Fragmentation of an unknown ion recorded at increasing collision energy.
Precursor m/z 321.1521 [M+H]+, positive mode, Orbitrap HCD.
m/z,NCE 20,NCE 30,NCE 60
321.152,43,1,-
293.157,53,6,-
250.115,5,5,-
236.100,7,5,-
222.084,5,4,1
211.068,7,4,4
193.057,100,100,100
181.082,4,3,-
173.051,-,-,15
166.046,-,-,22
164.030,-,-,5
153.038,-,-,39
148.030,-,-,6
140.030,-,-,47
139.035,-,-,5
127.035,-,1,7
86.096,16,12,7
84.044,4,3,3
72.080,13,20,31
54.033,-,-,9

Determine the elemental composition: C16H18F2N4O. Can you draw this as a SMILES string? CC1CN(Cc2ccn(-c3c(F)cccc3F)n2)CC(=O)N1C.
